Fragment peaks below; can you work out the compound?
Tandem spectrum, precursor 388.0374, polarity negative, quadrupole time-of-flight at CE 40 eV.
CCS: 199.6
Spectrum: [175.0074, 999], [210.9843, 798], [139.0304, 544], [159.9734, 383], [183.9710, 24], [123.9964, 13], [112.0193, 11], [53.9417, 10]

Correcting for [M-H]-, the parent compound comes out at 388.0374 + 1.0073 = 389.0447 Da.
Mass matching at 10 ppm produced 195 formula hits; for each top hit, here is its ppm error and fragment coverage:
C13H16N3O7PS 0.0 ppm, 100%
C17H13Cl2N5O2 +0.1 ppm, 100%
C14H16ClN3O6S -0.4 ppm, 100%
C16H13ClN5O3P +0.6 ppm, 100%
Parsimony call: C17H13Cl2N5O2 (+0.1 ppm, RDBE 13) beats C13H16N3O7PS, which covers the fragments equally but needs more heteroatom kinds.
So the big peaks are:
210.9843 C9H5Cl2N2-, loss of C8H7N3O2
175.0074 C9H4ClN2-, loss of C8H8ClN3O2
139.0304 C9H3N2-, loss of C8H9Cl2N3O2
Fragment-to-structure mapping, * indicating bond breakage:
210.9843 *c1ccn(-c2ccc(Cl)cc2Cl)n1
Hence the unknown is CNC(=O)c1cccc(NC(=O)c2ccn(-c3ccc(Cl)cc3Cl)n2)n1, corresponding to C17H13Cl2N5O2.
